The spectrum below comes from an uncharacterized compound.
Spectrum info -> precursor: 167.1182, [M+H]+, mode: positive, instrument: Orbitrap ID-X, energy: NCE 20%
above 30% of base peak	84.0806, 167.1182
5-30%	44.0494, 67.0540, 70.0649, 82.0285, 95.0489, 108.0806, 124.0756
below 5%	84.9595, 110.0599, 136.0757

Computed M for [M+H]+: 167.1182 - 1.0073 = 166.1109
C9H14N2O is the only composition matching at 5 ppm (delta +1.9 ppm, RDBE 4).
The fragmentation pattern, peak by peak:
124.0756 C7H10NO+, loss of C2H5N
110.0599 C6H8NO+, loss of C3H7N
108.0806 C7H10N+, loss of C2H5NO
95.0489 C6H7O+, loss of C3H8N2
84.0806 C5H10N+, loss of C4H5NO
82.0285 C4H4NO+, loss of C5H11N
70.0649 C4H8N+, loss of C5H7NO; pyrrolinium (proline/pyrrolidine immonium)
67.0540 C5H7+, loss of C4H8N2O
44.0494 C2H6N+, loss of C7H9NO
What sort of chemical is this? Organic nitrogen compounds > Organonitrogen compounds > Amines
Everything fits Cc1cc(C2CCCN2C)on1, a C9H14N2O molecule.
